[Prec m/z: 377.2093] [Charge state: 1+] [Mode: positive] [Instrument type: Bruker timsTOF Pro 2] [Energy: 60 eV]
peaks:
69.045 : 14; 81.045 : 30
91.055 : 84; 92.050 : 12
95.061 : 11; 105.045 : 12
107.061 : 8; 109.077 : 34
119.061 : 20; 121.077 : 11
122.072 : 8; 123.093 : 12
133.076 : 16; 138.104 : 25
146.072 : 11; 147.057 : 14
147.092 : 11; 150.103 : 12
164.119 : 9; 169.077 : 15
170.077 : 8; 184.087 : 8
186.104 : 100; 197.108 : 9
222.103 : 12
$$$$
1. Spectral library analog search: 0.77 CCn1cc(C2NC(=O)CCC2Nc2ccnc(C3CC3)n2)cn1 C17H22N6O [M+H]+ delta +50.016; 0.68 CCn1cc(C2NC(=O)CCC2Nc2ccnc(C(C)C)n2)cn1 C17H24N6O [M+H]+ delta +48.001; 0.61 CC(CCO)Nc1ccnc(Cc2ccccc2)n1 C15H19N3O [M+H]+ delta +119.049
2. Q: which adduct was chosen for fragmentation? [M+H]+
3. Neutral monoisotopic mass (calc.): 376.2012
4. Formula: C21H24N6O
5. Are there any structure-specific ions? 91.055 = benzyl/tropylium
6. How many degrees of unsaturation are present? 13
7. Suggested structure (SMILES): CCn1cc(C2NC(=O)CCC2Nc2ccnc(Cc3ccccc3)n2)cn1
